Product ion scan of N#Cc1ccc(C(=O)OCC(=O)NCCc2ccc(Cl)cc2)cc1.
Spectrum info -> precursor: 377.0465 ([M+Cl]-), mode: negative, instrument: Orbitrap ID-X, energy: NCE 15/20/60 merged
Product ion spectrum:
# m/z (Th)	Relative	ion
102.0348	999	C7H4N-
146.0240	972	C8H4NO2-
341.0699	133	C18H14ClN2O3-
377.0456	431
